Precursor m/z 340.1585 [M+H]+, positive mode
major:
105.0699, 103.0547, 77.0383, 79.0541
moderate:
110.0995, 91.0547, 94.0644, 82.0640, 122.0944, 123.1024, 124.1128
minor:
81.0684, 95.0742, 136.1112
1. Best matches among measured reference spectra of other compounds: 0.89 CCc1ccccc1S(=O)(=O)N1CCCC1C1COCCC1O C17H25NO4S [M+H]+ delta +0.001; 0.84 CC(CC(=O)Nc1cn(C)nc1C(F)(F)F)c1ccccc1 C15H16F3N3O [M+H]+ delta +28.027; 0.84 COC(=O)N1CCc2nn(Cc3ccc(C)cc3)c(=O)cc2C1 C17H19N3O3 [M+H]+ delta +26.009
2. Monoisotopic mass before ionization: 339.1504
3. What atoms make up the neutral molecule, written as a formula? C17H25NO4S
4. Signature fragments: 91.0547 = benzyl/tropylium, 77.0383 = phenyl
5. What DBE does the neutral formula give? 6
6. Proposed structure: CCc1cccc(S(=O)(=O)N2CCCC2C2COCCC2O)c1
7. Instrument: Bruker timsTOF Pro 2
8. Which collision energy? 60 eV
9. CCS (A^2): 175.1
